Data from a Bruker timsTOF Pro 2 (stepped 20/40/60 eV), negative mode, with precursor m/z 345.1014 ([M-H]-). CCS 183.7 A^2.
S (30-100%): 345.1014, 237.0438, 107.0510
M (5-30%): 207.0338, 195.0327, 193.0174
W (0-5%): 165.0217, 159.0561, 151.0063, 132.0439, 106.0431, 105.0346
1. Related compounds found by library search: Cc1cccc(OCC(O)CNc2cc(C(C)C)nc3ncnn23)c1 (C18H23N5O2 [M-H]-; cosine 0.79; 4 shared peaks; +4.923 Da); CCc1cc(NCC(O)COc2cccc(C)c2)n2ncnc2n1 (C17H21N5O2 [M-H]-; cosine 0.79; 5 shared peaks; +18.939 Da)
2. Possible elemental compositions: C18H19ClN2O3 (+0.7 ppm), C13H22ClF3N2OS (-1.9 ppm), C15H26Cl2F2S (-3.9 ppm), C13H19ClF4N2O2 (+4.5 ppm), C13H19FN4O4S (-7.0 ppm); 90 CHNOPSFCl formulas within 10 ppm
3. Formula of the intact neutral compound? C18H19ClN2O3
4. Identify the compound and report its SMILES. CC(=O)Nc1ccc(Cl)c(C(=O)NCCOc2ccc(C)cc2)c1
